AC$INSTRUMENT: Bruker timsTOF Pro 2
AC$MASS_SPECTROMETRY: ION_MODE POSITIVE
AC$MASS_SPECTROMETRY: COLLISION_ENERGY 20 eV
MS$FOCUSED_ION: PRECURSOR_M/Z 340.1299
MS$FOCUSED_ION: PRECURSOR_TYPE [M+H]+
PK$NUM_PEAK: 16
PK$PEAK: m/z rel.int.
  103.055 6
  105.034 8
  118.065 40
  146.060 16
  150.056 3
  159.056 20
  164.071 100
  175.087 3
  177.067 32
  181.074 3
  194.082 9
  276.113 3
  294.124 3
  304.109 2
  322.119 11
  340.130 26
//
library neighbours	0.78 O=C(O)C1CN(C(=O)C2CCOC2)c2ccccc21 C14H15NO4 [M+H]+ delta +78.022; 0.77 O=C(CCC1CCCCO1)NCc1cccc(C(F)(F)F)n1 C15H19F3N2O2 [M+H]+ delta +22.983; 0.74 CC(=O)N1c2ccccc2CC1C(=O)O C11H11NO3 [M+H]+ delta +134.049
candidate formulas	C12H23Cl2N5O2 (-0.8 ppm), C18H17N3O4 (+2.1 ppm), C18H18ClN5 (-7.2 ppm); 60 CHNOPSFCl formulas within 10 ppm
formula	C18H17N3O4
fragments	177.067 C9H9N2O2+, 164.071 C9H10NO2+, 118.065 C8H8N+
smiles	O=C(OCc1nnc(-c2ccccc2)o1)c1ccccc1NCCO
name	(5-phenyl-1,3,4-oxadiazol-2-yl)methyl 2-[(2-hydroxyethyl)amino]benzoate
